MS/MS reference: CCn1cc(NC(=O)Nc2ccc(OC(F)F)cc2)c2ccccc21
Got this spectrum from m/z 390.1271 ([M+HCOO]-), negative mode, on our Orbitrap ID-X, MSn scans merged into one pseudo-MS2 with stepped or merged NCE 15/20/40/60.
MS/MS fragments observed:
{"mz": [44.9977, 50.0035, 90.0349, 107.0376, 118.0297, 138.0358, 158.0421, 344.1206],
 "i": [4, 4, 16, 79, 18, 3, 100, 35]}
